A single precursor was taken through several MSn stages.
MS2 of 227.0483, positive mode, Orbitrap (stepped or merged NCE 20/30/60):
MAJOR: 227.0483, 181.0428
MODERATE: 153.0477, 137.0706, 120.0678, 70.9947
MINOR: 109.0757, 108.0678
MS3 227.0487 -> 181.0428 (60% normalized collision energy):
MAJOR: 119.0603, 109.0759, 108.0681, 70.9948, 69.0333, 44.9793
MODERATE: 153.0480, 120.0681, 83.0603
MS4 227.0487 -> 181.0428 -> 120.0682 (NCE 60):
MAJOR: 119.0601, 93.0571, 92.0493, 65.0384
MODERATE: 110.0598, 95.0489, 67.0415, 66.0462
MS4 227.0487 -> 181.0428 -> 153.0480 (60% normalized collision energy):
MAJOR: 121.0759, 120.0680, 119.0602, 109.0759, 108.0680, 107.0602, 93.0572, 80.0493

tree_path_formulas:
C9H11N2O3S+ -(CH2O2)-> C8H9N2OS+ -(CO)-> C7H9N2S+
adduct: [M+H]+
formula: C9H10N2O3S
smiles: O=C(O)Cc1csc(N2CCCC2=O)n1
